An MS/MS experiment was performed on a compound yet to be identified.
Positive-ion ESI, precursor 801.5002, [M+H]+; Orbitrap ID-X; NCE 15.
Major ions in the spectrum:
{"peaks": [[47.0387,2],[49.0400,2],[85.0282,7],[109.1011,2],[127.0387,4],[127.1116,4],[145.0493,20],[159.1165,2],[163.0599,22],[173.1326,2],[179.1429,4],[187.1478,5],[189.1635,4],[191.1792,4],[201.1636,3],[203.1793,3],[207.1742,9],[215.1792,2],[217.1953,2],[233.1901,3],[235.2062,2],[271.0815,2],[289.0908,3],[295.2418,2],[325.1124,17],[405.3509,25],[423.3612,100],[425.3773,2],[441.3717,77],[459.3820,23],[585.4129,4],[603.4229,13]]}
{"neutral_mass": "800.4922", "precursor_ion": "C42H73O14+", "fragments": "603.4229 C36H59O7+, 459.3820 C30H51O3+, 441.3717 C30H49O2+, 423.3612 C30H47O+, 405.3509 C30H45+, 325.1124 C12H21O10+, 163.0599 C6H11O5+, 145.0493 C6H9O4+", "formula": "C42H72O14", "rdbe": "7", "class": "Lipids and lipid-like molecules / Steroids and steroid derivatives", "groups": "alcohol; glycoside; steroid-type tetracycle", "smiles": "CC(CCC(OC1OC(COC2OC(CO)C(O)C(O)C2O)C(O)C(O)C1O)C(C)(C)O)C1CCC2(C)C3CC=C4C(CCC(O)C4(C)C)C3(C)C(O)CC12C", "name": "Mogroside IIA1"}
